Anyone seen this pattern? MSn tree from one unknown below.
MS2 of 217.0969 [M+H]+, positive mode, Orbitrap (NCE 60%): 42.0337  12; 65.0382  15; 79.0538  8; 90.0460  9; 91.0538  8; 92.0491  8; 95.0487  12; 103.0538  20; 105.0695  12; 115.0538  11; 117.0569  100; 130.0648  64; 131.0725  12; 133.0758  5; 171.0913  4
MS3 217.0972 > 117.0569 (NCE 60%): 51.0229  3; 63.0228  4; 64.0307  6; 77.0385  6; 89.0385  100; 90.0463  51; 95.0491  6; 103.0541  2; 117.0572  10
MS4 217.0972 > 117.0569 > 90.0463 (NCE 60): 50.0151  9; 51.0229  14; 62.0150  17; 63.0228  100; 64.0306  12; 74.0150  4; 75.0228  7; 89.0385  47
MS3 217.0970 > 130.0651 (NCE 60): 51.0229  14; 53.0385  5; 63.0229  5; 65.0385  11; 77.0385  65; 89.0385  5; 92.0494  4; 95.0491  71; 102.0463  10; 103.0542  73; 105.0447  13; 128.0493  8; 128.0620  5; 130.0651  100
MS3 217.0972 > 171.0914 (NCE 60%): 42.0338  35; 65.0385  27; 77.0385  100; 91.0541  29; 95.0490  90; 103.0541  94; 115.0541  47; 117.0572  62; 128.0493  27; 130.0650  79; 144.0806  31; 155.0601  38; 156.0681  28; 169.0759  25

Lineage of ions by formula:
C12H13N2O2+ -(CH2O2)-> C11H11N2+
Formula	C12H12N2O2
Smiles	c1(-n2nc(C)cc2C)ccc(C(=O)O)cc1
